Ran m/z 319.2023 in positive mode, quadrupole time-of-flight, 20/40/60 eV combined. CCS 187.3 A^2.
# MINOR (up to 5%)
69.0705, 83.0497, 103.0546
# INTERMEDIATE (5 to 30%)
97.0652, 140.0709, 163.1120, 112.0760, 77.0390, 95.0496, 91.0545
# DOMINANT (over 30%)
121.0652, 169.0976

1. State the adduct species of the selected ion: [M+H]+
2. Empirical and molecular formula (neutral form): C18H26N2O3
3. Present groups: urea; benzene ring
4. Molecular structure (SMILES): c1cc(CNC(=O)N2CCC23CCOC3)c(C)cc1OCCC
5. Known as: N-[(2-methyl-4-propoxyphenyl)methyl]-6-oxa-1-azaspiro[3.4]octane-1-carboxamide
